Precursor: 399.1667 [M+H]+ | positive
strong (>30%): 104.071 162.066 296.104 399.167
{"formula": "C20H22N4O5", "fragments": "296.104 C16H14N3O3+, 162.066 C8H8N3O+, 104.071 C4H10NO2+", "groups": "ester; amide; guanidine; benzene ring", "smiles": "c1cc(C(=O)Oc2ccc(CC(=O)OCC(=O)N(C)C)cc2)ccc1N=C(N)N", "name": "Camostat Mesilate", "instrument": "Orbitrap ID-X", "collision_energy": "20% (normalized)"}
